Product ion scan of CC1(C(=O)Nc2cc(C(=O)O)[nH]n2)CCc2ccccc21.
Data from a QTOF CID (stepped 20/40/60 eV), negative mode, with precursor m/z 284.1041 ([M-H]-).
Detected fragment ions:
[284.104, 38](C15H14N3O3-) [240.114, 32](C14H14N3O-) [199.088, 100] [198.091, 2]
[65.014, 6](C3HN2-)
